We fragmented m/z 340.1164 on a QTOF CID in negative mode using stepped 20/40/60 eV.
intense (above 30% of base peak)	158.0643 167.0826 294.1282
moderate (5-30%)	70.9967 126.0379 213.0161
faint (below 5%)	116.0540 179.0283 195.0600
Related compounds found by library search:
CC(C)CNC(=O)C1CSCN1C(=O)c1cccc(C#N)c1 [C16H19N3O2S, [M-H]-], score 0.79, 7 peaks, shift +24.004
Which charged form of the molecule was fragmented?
[M-H]-
How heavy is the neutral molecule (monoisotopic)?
341.1232
Formula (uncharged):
C15H23N3O2S2
Molecular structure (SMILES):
CCc1nc(C)c(C(=O)N2CSCC2C(=O)NC(C)CC)s1
Name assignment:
N-(butan-2-yl)-3-(2-ethyl-4-methyl-1,3-thiazole-5-carbonyl)-1,3-thiazolidine-4-carboxamide
